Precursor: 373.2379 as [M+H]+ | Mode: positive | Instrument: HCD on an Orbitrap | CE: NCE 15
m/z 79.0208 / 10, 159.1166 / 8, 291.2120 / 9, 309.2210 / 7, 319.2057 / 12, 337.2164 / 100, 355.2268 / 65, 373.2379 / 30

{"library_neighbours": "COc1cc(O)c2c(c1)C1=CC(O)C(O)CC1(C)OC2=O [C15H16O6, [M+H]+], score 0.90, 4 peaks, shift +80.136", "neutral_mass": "372.2301", "formula": "C23H32O4", "neutral_losses": "H2O (water) to 355.2268; H4O2 (two waters) to 337.2164", "class": "Steroid lactones", "np_class": "Terpenoids > Steroids", "smiles": "CC12CCC(O)CC1=CCC1C2CCC2(C)C(C3=CC(=O)OC3)CCC12O", "name": "Xysmalogenin", "main_family": "Apocynaceae"}
